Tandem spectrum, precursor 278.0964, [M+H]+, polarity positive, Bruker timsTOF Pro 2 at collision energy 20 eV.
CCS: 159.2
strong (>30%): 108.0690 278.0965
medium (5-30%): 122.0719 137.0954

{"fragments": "122.0719 C6H8N3+, 108.0690 C6H8N2+", "formula": "C13H15N3O2S", "smiles": "CN(C)c1ccncc1NS(=O)(=O)c1ccccc1"}
